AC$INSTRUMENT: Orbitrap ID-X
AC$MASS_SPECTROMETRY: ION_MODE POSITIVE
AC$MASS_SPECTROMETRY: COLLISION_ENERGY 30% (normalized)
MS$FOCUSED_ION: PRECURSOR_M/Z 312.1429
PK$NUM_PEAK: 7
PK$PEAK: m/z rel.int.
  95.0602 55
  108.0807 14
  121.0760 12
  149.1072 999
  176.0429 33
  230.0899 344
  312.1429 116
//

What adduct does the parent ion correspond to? [M+H]+
Candidate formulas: C14H16F3N5 (-0.5 ppm), C10H22ClN5O4 (-1.3 ppm), C9H22FN7S2 (-1.9 ppm), C11H23ClFN5S (+3.1 ppm); 12 CHNOPSFCl formulas within 5 ppm
Suggest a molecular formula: C14H16F3N5
Identify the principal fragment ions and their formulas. 230.0899 C10H11F3N3+; 176.0429 C6H5F3N3+; 149.1072 C9H13N2+; 95.0602 C5H7N2+
Double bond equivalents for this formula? 8
Annotated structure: c1c(N2CCCCC2c2cnn(C)c2)ncnc1C(F)(F)F
